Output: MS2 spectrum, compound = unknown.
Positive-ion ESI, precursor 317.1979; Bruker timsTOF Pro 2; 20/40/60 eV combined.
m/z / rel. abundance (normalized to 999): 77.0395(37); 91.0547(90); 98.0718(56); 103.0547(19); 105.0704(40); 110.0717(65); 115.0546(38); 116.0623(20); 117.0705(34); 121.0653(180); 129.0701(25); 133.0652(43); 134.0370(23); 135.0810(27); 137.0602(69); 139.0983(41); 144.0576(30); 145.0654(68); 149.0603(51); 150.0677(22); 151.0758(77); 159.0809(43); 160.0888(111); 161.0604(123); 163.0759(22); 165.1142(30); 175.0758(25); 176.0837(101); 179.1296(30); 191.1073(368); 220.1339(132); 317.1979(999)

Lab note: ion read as [M+H]+, so M = 317.1979 - 1.0073 = 316.1906 Da.
18 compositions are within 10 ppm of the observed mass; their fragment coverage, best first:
C17H24N4O2 +2.2 ppm, 98%
C12H25ClN8 +4.9 ppm, 78%
C10H24N10S 0.0 ppm, 69%
In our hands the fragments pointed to C17H24N4O2: +2.2 ppm, RDBE 8.
Which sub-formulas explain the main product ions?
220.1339 C13H18NO2+, loss of C4H7N3
191.1073 C12H15O2+, loss of C5H10N4
161.0604 C10H9O2+, loss of C7H16N4
160.0888 C9H10N3+, loss of C8H15NO2
121.0653 C8H9O+, loss of C9H16N4O
Suggested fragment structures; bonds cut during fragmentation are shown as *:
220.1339 *CN1CCCC1c1cc(OC)ccc1OC
191.1073 *CCCC(*)c1cc(OC)ccc1OC
161.0604 *CC(*)c1cc(OC)ccc1OC
Conclusion: 3-{[2-(2,5-dimethoxyphenyl)pyrrolidin-1-yl]methyl}-5-ethyl-1H-1,2,4-triazole, C17H24N4O2, CCc1nc(CN2CCCC2c2cc(OC)ccc2OC)n[nH]1.
